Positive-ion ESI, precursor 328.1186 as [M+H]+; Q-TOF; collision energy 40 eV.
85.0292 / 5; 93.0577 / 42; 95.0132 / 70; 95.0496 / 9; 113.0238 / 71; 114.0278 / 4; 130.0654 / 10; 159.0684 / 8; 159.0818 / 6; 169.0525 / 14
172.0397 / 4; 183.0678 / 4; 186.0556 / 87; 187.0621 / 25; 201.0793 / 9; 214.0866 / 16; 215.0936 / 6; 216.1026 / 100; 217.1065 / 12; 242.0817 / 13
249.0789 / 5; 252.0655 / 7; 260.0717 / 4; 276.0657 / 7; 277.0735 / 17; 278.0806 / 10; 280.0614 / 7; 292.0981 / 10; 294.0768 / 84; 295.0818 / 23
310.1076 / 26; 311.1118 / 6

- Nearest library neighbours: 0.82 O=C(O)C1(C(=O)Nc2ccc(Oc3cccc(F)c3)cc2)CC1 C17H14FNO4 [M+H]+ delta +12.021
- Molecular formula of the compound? C18H17NO5
- Major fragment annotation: 294.0768 C17H12NO4+; 216.1026 C13H14NO2+; 186.0556 C11H8NO2+
- SMILES: COc1cccc(Oc2ccc(NC(=O)C3(C(=O)O)CC3)cc2)c1
